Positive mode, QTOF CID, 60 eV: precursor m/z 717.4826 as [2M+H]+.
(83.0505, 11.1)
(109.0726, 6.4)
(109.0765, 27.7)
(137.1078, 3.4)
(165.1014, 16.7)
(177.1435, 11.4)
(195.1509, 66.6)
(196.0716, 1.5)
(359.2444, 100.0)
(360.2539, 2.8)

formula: C20H30N4O2
fragments: 359.2444 C20H31N4O2+, 195.1509 C11H19N2O+, 165.1014 C9H13N2O+, 137.1078 C8H13N2+, 109.0765 C6H9N2+, 83.0505 C5H7O+
rdbe: 8
smiles: Cc1n[nH]c(C)c1CC(C)C(=O)N1C2CCC1CN(C(=O)C1(C)CC1)C2
